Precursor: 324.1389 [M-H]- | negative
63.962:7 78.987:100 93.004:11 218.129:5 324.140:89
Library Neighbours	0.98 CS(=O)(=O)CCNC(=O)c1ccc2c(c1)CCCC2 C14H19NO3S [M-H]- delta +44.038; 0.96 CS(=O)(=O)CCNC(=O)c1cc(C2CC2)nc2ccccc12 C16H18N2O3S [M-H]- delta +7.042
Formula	C15H23N3O3S
Fragments	218.129 C12H16N3O-; 78.987 CH3O2S-; 63.962 O2S-
Smiles	CC1CCN(c2ccc(C(=O)NCCS(C)(=O)=O)cn2)CC1
Instrument	Bruker timsTOF Pro 2
Collision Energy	20 eV
Ccs	187.5
